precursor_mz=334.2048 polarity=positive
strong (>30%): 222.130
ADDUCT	[M+H]+
FORMULA	C17H24FN5O
GROUPS	tertiary amine, benzene ring, aryl fluoride
SMILES	CC(C)n1nnnc1CN(Cc1cccc(F)c1)CC1CCCO1
NAME	[(3-fluorophenyl)methyl][(oxolan-2-yl)methyl]{[1-(propan-2-yl)-1H-1,2,3,4-tetrazol-5-yl]methyl}amine
INSTRUMENT	Bruker timsTOF Pro 2
COLLISION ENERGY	20 eV
CCS	176.3
